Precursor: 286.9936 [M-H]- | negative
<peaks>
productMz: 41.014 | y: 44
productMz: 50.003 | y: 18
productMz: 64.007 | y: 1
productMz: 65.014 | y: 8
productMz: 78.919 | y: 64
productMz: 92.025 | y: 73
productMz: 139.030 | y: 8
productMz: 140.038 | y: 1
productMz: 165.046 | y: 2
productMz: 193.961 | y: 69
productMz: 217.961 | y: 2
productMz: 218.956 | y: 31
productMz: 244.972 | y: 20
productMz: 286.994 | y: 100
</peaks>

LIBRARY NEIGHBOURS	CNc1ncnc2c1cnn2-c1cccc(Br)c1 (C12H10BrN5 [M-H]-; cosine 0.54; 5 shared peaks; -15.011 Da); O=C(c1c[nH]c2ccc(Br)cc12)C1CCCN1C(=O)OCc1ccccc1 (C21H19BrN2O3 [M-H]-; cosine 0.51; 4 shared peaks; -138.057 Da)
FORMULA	C12H9BrN4
NP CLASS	Alkaloids; Histidine alkaloids
SMILES	Nc1nccc(-c2c[nH]c3ccc(Br)cc23)n1
NAME	4-(5-bromo-1H-indol-3-yl)pyrimidin-2-amine
REPORTED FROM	Aplidium meridianum
INSTRUMENT	Orbitrap ID-X, MSn scans merged into one pseudo-MS2
COLLISION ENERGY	merged NCE 20/40/45/60
